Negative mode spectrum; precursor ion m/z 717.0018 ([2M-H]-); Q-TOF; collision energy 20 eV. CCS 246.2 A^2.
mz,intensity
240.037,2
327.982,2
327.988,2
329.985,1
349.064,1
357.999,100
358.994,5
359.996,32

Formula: C14H14ClNO4S2
Rdbe: 8
Groups: amide; sulfone; alcohol; benzene ring; thiophene; aryl chloride
Smiles: s1c(Cl)ccc1C(=O)NCc1ccc(S(=O)(=O)CCO)cc1
